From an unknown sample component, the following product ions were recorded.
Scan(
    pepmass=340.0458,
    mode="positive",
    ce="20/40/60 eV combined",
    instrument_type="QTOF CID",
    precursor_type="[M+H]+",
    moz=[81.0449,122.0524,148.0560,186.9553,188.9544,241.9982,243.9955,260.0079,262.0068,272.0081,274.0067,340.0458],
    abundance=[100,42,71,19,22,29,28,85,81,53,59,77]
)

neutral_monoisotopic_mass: 339.0383. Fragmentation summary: 272.0081 C11H12BrFNO+, 260.0079 C10H12BrFNO+, 241.9982 C10H10BrFN+, 186.9553 C7H5BrF+, 148.0560 C9H7FN+, 122.0524 C8H7F+, 81.0449 C4H5N2+. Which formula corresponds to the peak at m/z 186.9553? C7H5BrF+. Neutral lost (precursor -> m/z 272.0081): C3H4N2. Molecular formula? C14H15BrFN3O. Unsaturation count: 8. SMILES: Fc1ccc(C2CN(Cc3ncc[nH]3)CCO2)cc1Br.
